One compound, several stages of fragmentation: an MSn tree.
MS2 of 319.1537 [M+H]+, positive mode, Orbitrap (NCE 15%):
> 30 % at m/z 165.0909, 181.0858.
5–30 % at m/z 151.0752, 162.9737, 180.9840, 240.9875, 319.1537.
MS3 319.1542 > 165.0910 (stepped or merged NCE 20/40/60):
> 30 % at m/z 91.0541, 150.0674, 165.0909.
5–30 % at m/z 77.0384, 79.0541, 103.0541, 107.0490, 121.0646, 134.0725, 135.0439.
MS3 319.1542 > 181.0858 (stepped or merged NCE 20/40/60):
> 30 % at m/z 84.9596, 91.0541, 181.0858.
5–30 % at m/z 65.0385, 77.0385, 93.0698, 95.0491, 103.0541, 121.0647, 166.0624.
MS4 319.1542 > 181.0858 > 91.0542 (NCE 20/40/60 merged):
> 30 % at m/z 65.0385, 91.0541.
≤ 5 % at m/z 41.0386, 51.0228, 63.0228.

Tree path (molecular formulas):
C18H23O5+ -(C8H10O3)-> C10H13O2+
C18H23O5+ -(C8H10O2)-> C10H13O3+ -(C3H6O3)-> C7H7+
FORMULA: C18H22O5
NP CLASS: Shikimates and Phenylpropanoids; Stilbenoids; Monomeric stilbenes
SMILES: COc1ccc(CCc2cc(OC)c(O)c(OC)c2)cc1OC
NAME: Chrysotoxine
